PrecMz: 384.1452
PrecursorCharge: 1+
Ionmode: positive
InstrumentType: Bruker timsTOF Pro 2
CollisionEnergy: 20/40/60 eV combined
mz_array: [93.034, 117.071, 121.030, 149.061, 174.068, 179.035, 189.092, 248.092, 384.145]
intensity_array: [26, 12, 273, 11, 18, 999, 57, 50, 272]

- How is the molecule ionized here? [M+H]+
- So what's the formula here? C21H21NO6
- Proposed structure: O=C(O)COc1ccc(C(=O)N2CCCC2c2cccc3c2OCCO3)cc1
- Compound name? 2-{4-[2-(2,3-dihydro-1,4-benzodioxin-5-yl)pyrrolidine-1-carbonyl]phenoxy}acetic acid
